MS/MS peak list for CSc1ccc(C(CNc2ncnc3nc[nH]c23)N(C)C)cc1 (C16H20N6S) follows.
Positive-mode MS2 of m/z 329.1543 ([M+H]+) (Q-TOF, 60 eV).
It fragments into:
S [over 30%]: m/z 135.0545 [C5H5N5+] 160.0622 [C7H6N5+] 236.0938 [C13H10N5+]
M [5 to 30%]: m/z 108.0437 119.0358 [C5H3N4+] 134.0189 [C8H6S+] 150.0388 209.0825
Collision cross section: 182.3
